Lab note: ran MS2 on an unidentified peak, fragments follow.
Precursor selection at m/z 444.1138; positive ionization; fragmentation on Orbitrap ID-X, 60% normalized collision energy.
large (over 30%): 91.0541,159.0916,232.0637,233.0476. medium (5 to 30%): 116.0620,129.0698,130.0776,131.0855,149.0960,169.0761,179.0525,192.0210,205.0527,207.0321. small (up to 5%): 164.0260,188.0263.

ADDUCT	[M+H]+
NEUTRAL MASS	443.1070
PRECURSOR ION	C22H23ClN3O3S+
FRAGMENTS	233.0476 C12H10ClN2O+; 159.0916 C10H11N2+; 91.0541 C7H7+
DIAGNOSTIC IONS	91.0541 = benzyl/tropylium
FORMULA	C22H22ClN3O3S
RDBE	13
GROUPS	sulfonamide, benzene ring, aryl chloride
SMILES	O=c1ccc(-c2ccc(Cl)cc2)nn1CCNS(=O)(=O)c1ccc2c(c1)CCCC2
